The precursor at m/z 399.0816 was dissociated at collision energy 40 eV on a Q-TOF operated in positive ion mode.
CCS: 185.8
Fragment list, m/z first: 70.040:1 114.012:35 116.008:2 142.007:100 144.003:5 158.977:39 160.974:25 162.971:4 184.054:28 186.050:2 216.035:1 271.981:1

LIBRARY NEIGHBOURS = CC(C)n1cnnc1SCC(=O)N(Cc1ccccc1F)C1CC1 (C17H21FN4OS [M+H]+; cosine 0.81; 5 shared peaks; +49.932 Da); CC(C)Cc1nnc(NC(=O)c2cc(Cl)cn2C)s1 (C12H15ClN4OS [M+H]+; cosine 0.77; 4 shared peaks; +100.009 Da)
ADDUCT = [M+H]+
NEUTRAL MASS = 398.0735
FORMULA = C17H20Cl2N4OS
RDBE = 9
SMILES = C1(N(Cc2ccc(Cl)c(Cl)c2)C(=O)CSc2nncn2C(C)C)CC1
